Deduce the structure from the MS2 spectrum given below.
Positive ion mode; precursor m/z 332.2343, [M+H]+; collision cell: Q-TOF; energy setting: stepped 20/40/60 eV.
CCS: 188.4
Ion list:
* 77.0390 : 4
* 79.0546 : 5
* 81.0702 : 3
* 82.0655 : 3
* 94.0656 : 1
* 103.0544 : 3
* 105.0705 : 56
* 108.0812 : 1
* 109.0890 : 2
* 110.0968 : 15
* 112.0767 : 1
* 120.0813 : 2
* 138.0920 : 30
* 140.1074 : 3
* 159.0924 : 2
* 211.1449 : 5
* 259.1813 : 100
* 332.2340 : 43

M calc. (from [M+H]+): 332.2343 - 1.0073 = 331.2270 Da
10 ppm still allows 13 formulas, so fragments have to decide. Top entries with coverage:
C19H29N3O2 +3.2 ppm, 100%
C9H27F2N9O2 +4.4 ppm, 46%
C14H30ClN7 +5.7 ppm, 57%
C14H29F4N3O +7.1 ppm, 42%
C12H26FN9O +7.8 ppm, 95%
The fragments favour C19H29N3O2 (+3.2 ppm; RDBE 7).
Can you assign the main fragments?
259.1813 C16H23N2O+, loss of C3H7NO
211.1449 C11H19N2O2+, loss of C8H11N
138.0920 C8H12NO+, loss of C11H18N2O
110.0968 C7H12N+, loss of C12H18N2O2
105.0705 C8H9+, loss of C11H21N3O2
79.0546 C6H7+, loss of C13H23N3O2
77.0390 C6H5+, loss of C13H25N3O2; phenyl
Substructure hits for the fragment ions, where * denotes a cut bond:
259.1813 *C(C)N1CCC(C(=O)NCc2ccc(C)cc2)CC1
211.1449 *C(=O)C1CCN(C(C)C(=O)N(C)C)CC1
110.0968 *C1CCN(C(*)C)CC1
105.0705 *Cc1ccc(C)cc1
In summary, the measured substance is C1CC(C(=O)NCc2ccc(C)cc2)CCN1C(C)C(=O)N(C)C, of composition C19H29N3O2.
Stereochemistry: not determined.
